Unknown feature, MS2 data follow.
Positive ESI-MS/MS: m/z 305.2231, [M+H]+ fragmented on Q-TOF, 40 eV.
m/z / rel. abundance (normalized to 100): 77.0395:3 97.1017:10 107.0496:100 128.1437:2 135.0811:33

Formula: C18H28N2O2
Smiles: CC(Cc1ccc(O)cc1)NC(=O)N(C)C1CCCCCC1
Name: 1-cycloheptyl-3-[1-(4-hydroxyphenyl)propan-2-yl]-1-methylurea
